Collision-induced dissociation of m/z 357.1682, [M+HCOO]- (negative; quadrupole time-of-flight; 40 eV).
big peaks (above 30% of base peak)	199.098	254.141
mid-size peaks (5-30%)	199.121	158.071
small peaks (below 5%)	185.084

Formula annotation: C16H20N6O
SMILES: CNC(=O)NC1CN(c2nc(-c3ccncc3)nc(C)c2C)C1
